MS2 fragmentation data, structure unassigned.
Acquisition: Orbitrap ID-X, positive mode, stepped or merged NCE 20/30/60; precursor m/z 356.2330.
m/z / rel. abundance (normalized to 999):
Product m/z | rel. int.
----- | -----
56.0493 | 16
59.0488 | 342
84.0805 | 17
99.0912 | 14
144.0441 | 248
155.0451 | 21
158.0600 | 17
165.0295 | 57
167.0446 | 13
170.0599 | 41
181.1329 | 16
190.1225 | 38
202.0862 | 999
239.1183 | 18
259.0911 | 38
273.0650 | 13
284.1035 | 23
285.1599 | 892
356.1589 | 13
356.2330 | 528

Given [M+H]+, one obtains M = 356.2330 - 1.0073 = 355.2257 Da.
Within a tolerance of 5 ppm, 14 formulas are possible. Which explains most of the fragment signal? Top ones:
C11H27F2N9O2 +0.4 ppm, 82%
C21H29N3O2 -0.7 ppm, 94%
C12H31FN7O2P -1.0 ppm, 81%
Result: C21H29N3O2 explains the most MS/MS signal at -0.7 ppm, RDBE 9.
Going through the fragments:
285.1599 C17H21N2O2+, loss of pyrrolidine (C4H9N)
202.0862 C12H12NO2+, loss of C9H18N2
170.0599 C11H8NO+, loss of C10H22N2O
144.0441 C9H6NO+, loss of C12H24N2O
59.0488 C3H7O+, loss of C18H23N3O
Taken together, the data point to COCCn1cc(C(=O)N2CCCC2CN2CCCC2)c2ccccc21 (C21H29N3O2).
